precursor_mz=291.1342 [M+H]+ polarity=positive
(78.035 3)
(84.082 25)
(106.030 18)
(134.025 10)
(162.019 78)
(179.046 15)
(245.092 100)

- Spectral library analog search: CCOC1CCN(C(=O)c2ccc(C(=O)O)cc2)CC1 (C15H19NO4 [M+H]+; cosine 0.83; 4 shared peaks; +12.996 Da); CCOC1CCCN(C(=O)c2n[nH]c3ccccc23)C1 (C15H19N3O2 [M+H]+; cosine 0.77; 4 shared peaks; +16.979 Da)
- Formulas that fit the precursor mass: C15H18N2O4 (+0.9 ppm), C9H19N6O3P (+4.5 ppm), C16H19FN2S (+5.6 ppm), C6H17F3N8S (+7.0 ppm), C13H17F3N2O2 (+9.3 ppm); 28 CHNOPSFCl formulas within 10 ppm
- Elemental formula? C15H18N2O4
- Annotate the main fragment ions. 245.092 C13H13N2O3+; 162.019 C8H4NO3+; 84.082 C5H10N+
- What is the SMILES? c1cc(C(=O)NC2CCCC2OCC)c2[nH]c(=O)oc2c1
- Which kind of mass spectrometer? Bruker timsTOF Pro 2
- Collision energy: 20/40/60 eV combined
- CCS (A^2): 230.6
